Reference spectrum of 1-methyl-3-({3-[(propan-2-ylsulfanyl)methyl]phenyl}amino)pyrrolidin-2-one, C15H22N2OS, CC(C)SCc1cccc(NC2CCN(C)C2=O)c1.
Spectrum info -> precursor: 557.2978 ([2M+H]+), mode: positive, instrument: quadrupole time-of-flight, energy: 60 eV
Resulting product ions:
|| m/e || Rel. Int. ||
|| 96.0445 || 426 ||
|| 107.0734 || 57 ||
|| 134.0966 || 138 ||
|| 144.0811 || 278 ||
|| 146.0604 || 67 ||
|| 146.0972 || 999 ||
|| 175.1239 || 337 ||
|| 203.1181 || 310 ||
